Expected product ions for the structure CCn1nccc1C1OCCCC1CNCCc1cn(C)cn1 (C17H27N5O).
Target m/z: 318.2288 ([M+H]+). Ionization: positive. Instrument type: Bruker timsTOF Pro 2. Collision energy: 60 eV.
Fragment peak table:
<peaks>
68.050 | 82
82.053 | 76
82.065 | 67
97.077 | 164
109.076 | 1000
123.080 | 101
138.103 | 86
</peaks>
